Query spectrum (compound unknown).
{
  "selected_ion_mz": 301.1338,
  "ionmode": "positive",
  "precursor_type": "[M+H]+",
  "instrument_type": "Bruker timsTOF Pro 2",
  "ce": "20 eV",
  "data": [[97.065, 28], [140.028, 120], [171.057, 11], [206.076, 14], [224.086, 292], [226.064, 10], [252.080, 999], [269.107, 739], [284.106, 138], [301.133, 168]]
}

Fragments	284.106 C12H18N3O3S+; 269.107 C11H17N4O2S+; 252.080 C11H14N3O2S+; 224.086 C10H14N3OS+; 140.028 C5H6N3S+
Formula	C12H20N4O3S
Rdbe	5
Smiles	COC(C)c1nsc(NCC2(C(N)=O)CCOCC2)n1
Name	4-({[3-(1-methoxyethyl)-1,2,4-thiadiazol-5-yl]amino}methyl)oxane-4-carboxamide
